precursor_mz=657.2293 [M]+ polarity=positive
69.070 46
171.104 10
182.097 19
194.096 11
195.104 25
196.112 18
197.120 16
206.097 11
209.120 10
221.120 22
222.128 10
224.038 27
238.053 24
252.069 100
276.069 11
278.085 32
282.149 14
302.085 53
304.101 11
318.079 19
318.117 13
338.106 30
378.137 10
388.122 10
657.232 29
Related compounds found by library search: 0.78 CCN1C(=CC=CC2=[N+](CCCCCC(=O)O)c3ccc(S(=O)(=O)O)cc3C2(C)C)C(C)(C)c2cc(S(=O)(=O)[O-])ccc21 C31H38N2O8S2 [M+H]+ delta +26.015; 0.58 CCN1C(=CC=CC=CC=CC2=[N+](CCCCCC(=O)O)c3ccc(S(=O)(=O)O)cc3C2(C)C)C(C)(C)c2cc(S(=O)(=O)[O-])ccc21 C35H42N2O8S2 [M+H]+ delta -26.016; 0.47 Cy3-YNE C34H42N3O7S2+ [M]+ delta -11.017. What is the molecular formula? C33H41N2O8S2+. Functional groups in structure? carboxylic acid, aniline nitrogen, sulfonic acid, benzene ring. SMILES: C(CCCC(=O)O)C[N+]1=C(C=CC=CC=C2N(CC)c3ccc(S(=O)(=O)O)cc3C2(C)C)C(C)(C)c2cc(S(=O)(=O)O)ccc21. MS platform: Orbitrap ID-X. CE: stepped or merged NCE 20/45/60.
